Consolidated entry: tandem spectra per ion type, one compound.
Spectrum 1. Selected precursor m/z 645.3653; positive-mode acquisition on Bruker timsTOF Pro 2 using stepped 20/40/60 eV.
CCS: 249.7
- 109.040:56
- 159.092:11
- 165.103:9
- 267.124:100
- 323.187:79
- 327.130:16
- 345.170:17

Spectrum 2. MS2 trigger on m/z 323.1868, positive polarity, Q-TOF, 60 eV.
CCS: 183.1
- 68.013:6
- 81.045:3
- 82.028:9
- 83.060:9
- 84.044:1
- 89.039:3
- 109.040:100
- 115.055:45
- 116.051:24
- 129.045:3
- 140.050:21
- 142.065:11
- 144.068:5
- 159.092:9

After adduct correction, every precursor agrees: 322.1790 from 645.3653 as [2M+H]+, 322.1795 from 323.1868 as [M+H]+.
Formula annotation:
C19H22N4O
Key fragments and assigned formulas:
from the [M+H]+ precursor, 142.065 C10H8N+, 140.050 C10H6N+, 116.051 C8H6N+, 115.055 C9H7+, 109.040 C5H5N2O+
Please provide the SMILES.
Cc1c(C(=O)NC2(c3cccc(C#N)c3)CC2)cnn1C(C)(C)C
